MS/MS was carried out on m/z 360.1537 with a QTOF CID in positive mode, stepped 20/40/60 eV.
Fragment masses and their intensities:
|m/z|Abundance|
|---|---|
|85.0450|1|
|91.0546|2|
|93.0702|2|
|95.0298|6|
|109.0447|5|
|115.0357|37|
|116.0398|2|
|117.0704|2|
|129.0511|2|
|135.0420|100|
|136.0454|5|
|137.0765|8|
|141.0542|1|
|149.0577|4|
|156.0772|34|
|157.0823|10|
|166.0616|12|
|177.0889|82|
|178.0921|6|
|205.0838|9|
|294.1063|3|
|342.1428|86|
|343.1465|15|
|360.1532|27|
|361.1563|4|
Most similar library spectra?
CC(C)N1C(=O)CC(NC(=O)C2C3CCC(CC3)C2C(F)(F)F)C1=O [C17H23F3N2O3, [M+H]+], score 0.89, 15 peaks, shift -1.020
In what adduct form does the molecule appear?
[M+H]+
Formula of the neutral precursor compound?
C16H20F3N3O3
Assign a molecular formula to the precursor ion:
C16H21F3N3O3+
Loss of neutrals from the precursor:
H2O (water) to 342.1428
What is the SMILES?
Cn1cc(NC(=O)C2C3CCC(CC3)C2C(F)(F)F)c(=O)n(C)c1=O
